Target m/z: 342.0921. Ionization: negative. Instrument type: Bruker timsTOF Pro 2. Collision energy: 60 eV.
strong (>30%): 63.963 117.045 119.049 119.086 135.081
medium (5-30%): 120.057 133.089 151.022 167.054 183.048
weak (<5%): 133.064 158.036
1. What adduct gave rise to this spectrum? [M-H]-
2. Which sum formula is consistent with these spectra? C17H17N3O3S
3. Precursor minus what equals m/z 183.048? C8H5N3O
4. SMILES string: CC(C)c1cccc(S(=O)(=O)Nc2cc(-c3cccnc3)on2)c1
